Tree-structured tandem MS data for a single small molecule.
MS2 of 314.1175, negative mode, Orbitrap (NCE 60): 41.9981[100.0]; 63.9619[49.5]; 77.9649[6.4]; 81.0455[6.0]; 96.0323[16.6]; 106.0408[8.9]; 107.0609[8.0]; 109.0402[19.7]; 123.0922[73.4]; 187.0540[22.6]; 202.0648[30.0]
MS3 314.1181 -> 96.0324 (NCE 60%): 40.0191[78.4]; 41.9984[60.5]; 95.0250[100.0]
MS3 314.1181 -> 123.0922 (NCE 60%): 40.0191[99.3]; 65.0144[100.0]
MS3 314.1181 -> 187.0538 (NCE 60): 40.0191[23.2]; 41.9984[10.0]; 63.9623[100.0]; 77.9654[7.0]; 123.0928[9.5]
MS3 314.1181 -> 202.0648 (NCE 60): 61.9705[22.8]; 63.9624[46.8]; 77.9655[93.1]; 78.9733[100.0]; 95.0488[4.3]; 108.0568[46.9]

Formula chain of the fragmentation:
C13H20N3O4S- -(C6H9NO4S)-> C7H11N2-
C13H20N3O4S- -(C6H9NO2)-> C7H11N2O2S-
C13H20N3O4S- -(C6H8O2)-> C7H12N3O2S-
ADDUCT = [M-H]-
FORMULA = C13H21N3O4S
NAME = rac-(2R,3S)-3-methyl-N-{[1-methyl-2-(propan-2-yl)-1H-imidazol-4-yl]sulfonyl}oxolane-2-carboxamide
SMILES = CC(C)c1nc(S(=O)(=O)NC(=O)C2OCCC2C)cn1C
